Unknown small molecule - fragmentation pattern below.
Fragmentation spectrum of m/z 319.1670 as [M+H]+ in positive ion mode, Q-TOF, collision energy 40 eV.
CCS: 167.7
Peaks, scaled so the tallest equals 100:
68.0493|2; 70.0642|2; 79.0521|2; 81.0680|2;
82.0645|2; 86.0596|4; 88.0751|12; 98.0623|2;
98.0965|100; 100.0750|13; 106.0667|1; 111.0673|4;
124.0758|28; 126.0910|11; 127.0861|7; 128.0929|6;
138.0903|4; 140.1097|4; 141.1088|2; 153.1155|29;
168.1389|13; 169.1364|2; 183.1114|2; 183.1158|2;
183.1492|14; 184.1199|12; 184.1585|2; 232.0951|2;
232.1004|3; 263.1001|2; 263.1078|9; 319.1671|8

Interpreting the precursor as [M+H]+ gives M = 319.1670 - 1.0073, i.e. 318.1597 Da.
Taking C14H26N2O4S from the 33 candidates at 10 ppm (-5.0 ppm error, RDBE 3).
Breaking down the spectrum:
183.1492 C10H19N2O+, loss of C4H8O3S
168.1389 C10H18NO+, loss of C4H9NO3S
153.1155 C9H15NO+, loss of C5H12NO3S
124.0758 C7H10NO+, loss of C7H17NO3S
100.0750 C5H10NO+, loss of C9H17NO3S; methylene-morpholinium
98.0965 C6H12N+, loss of C8H15NO4S
88.0751 C4H10NO+, loss of C10H17NO3S
Substructures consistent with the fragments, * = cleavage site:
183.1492 *N1CC(CC)C(N2CCOCC2)C1
168.1389 *CC(CC)C(C*)N1CCOCC1
153.1155 *C(C)C(=O)N1CC(*)C(CC)C1
124.0758 *C(=O)N1CC(*)C(CC)C1
These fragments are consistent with 1-[3-ethyl-4-(morpholin-4-yl)pyrrolidin-1-yl]-2-methanesulfonylpropan-1-one, C14H26N2O4S (O1CCN(C2CN(C(=O)C(C)S(C)(=O)=O)CC2CC)CC1).
